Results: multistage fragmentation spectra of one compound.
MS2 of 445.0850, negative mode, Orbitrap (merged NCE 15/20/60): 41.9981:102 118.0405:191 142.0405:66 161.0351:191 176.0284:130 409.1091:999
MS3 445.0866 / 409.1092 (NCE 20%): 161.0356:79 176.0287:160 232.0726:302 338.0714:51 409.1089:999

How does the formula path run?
C19H18ClN6O3S-, minus ClH gives C19H17N6O3S-
{"adduct": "[M+Cl]-", "formula": "C19H18N6O3S", "smiles": "NC(=O)CCNC(=O)c1ccc(NC(=O)c2csc(Nc3ccccn3)n2)cc1"}
